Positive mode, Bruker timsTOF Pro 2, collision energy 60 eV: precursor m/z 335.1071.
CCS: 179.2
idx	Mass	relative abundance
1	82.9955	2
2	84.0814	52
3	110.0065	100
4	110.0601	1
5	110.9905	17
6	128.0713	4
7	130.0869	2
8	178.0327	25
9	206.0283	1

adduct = [M+H]+
formula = C16H18N2O4S
smiles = Cc1oc(-c2cccs2)nc1CC(=O)N1CCCCC1C(=O)O
